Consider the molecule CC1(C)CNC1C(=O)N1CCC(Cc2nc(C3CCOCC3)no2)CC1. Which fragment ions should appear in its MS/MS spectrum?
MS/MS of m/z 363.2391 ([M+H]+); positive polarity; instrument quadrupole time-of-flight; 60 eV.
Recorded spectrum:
strong (>30%): 83.0488 [C5H7O+] 82.0649 [C5H8N+]
medium (5-30%): 84.0809 [C5H10N+] 127.0865 [C6H11N2O+] 126.0917 [C7H12NO+] 110.0599 [C6H8NO+] 252.1701 [C13H22N3O2+]
